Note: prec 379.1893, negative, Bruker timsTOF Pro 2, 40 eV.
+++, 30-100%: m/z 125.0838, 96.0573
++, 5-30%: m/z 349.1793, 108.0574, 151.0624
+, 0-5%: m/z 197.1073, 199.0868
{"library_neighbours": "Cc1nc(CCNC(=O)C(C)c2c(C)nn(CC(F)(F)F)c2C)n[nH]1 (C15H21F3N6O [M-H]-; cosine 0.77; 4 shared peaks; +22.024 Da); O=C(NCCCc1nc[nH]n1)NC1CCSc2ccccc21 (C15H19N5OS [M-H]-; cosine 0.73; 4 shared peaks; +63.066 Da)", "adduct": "[M-H]-", "neutral_mass": "380.1961", "candidate_formulas": "C20H24N6O2 (+1.3 ppm), C15H30FN4O4P (-6.0 ppm), C28H25F (+6.7 ppm); 64 CHNOPSFCl formulas within 10 ppm", "formula": "C20H24N6O2", "rdbe": "12", "smiles": "Cc1nc(CCNC(=O)C2CCOC2c2ccnn2-c2ccccc2C)n[nH]1"}
